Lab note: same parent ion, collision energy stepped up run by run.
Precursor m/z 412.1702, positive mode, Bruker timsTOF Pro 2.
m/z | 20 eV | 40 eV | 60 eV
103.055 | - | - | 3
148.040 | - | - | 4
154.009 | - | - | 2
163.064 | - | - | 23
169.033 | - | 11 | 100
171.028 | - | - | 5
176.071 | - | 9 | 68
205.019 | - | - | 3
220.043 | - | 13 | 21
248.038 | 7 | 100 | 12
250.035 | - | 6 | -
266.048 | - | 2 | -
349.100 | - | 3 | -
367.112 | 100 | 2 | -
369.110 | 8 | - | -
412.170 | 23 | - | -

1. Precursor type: [M+H]+
2. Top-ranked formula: C22H25N3O3S
3. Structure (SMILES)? c1ccc(C(CNC(=O)c2csc(-c3ccc(OC)c(OC)c3)n2)N(C)C)cc1
